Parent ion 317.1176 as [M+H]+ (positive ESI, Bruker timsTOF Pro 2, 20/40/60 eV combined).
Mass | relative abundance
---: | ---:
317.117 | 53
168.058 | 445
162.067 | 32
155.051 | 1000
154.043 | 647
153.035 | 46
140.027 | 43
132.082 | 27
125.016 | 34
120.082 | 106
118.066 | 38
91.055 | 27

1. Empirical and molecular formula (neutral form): C16H17ClN4O
2. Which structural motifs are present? aniline nitrogen; benzene ring; pyrazole; aryl chloride
3. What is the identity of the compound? 3-chloro-N,4-dimethyl-N-{[3-(1-methyl-1H-pyrazol-4-yl)-1,2-oxazol-5-yl]methyl}aniline
4. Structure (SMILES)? Cc1ccc(N(C)Cc2cc(-c3cnn(C)c3)no2)cc1Cl
